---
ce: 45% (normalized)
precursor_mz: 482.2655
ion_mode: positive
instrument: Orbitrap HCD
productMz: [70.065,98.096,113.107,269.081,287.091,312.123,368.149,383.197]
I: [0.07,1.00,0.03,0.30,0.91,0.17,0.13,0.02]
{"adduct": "[M+H]+", "precursor_ion": "C27H36N3O5+", "formula": "C27H35N3O5", "rdbe": "12", "smiles": "CCC(=O)N1CCOc2c(cc(-c3cc(OC)cc(OC)c3)cc2C(=O)NC2CCCN(C)C2)C1"}
